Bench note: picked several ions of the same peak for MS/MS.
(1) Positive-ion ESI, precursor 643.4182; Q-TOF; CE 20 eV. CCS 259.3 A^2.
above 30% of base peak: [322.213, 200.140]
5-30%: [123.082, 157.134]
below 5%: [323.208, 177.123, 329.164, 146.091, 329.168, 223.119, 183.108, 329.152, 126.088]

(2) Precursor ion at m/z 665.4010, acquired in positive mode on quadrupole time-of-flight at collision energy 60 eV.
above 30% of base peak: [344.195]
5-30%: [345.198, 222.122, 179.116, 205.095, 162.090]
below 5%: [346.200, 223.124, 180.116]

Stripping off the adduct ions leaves 321.2055 from 643.4182 as [2M+H]+; 321.2059 from 665.4010 as [2M+Na]+.
{"formula": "C17H27N3O3", "fragments": "from the [2M+Na]+ precursor, 344.195 C17H27N3NaO3+, 222.122 C9H17N3NaO2+, 205.095 C9H14N2NaO2+, 179.116 C8H16N2NaO+, 162.090 C8H13NNaO+", "smiles": "C1CCC(NC(=O)CNC(=O)NC(C)c2cc(C)oc2C)CC1", "name": "N-cyclohexyl-2-({[1-(2,5-dimethylfuran-3-yl)ethyl]carbamoyl}amino)acetamide"}
